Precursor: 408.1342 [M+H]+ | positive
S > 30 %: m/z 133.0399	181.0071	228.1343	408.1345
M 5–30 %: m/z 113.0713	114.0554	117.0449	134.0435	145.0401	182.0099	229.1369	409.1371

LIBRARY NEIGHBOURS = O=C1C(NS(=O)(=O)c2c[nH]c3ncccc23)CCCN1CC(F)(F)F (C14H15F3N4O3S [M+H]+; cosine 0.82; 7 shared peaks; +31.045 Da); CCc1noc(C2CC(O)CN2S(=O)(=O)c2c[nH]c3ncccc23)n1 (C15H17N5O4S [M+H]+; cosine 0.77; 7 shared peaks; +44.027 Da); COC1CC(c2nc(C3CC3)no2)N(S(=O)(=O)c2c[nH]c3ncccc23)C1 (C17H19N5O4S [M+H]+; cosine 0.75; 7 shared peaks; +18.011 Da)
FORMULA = C17H21N5O5S
RDBE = 10
GROUPS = amide, sulfonamide, pyridine, piperazine, morpholine
SMILES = O=C(C(=O)N1CCN(S(=O)(=O)c2c[nH]c3ncccc23)CC1)N1CCOCC1
INSTRUMENT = Bruker timsTOF Pro 2
COLLISION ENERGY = stepped 20/40/60 eV
CCS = 188.1
